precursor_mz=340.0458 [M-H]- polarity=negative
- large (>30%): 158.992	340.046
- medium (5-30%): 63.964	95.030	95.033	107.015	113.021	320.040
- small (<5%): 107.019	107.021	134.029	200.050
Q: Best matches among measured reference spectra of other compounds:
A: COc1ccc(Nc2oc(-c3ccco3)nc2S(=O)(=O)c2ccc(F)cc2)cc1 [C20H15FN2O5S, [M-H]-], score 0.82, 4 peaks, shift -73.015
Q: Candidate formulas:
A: C11H18ClFN3O2PS (+0.3 ppm), C15H13F2NO4S (-0.8 ppm), C10H14ClF2N5O2S (+1.7 ppm), C10H17ClN3O6P (-3.7 ppm), C13H12F5NO2S (+6.4 ppm); 96 CHNOPSFCl formulas within 10 ppm
Q: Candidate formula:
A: C15H13F2NO4S
Q: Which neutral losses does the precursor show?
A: FH (hydrogen fluoride) to 320.040
Q: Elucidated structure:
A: O=S(=O)(NCc1ccc2c(c1)OCCO2)c1ccc(F)cc1F
Q: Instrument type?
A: Bruker timsTOF Pro 2
Q: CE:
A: stepped 20/40/60 eV
Q: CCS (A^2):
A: 174.5
